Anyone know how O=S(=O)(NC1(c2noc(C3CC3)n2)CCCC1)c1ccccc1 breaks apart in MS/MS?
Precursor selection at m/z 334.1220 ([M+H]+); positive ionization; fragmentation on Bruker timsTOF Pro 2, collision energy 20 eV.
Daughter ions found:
Intense [>30%]: 177.103, 224.075
Moderate [5-30%]: 109.077
Faint [<5%]: 141.001, 158.028
